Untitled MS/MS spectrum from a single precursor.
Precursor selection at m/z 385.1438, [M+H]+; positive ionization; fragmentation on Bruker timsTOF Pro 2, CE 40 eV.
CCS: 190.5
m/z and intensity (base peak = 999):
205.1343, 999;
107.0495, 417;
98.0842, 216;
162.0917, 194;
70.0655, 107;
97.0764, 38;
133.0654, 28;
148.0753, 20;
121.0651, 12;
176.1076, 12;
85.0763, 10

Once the [M+H]+ adduct is accounted for, M = 385.1438 - 1.0073 = 384.1365 Da.
126 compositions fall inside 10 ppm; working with C20H21ClN4O2 (+3.2 ppm; RDBE 12).
Can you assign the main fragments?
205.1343 C12H17N2O+, loss of C8H5ClN2O
162.0917 C10H12NO+, loss of C10H10ClN3O
107.0495 C7H7O+, loss of C13H15ClN4O
98.0842 C5H10N2+, loss of C15H12ClN2O2
97.0764 C5H9N2+, loss of C15H13ClN2O2
70.0655 C4H8N+, loss of C16H14ClN3O2
Solution: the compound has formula C20H21ClN4O2 and SMILES C1CN(Cc2nnc(-c3ccccc3Cl)o2)CCN1Cc1cccc(O)c1.
